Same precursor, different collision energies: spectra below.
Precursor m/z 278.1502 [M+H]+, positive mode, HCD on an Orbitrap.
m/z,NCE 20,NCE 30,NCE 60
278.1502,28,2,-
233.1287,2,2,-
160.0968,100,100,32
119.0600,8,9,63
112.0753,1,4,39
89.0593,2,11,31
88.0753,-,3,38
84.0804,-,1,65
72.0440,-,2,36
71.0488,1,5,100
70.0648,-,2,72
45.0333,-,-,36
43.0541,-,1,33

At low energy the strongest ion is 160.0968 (C7H14NO3+), but at high energy 71.0488 (C4H7O+) outgrows it.
Formula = C14H19N3O3
Smiles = CC(O)C(=O)NC(C)(CO)Cn1cnc2ccccc21
